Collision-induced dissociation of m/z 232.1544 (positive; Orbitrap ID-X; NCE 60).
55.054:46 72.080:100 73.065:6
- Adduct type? [M+H]+
- Formula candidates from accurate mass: C11H21NO4 (+0.3 ppm)
- Provide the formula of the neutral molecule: C11H21NO4
- Which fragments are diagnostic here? 72.080 = valine immonium
- SMILES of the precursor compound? COC(=O)C(NC(=O)C(O)C(C)C)C(C)C
